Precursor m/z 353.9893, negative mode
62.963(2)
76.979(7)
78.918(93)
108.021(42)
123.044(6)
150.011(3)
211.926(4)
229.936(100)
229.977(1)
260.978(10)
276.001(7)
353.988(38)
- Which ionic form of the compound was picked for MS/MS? [M-H]-
- Which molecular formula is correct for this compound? C14H15BrNO3P
- Motif-indicating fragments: 78.918 = bromide
- Translate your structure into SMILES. COc1ccc(OP(C)(=O)Nc2cccc(Br)c2)cc1
- Instrument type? Orbitrap ID-X
- Energy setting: merged NCE 20/30/60
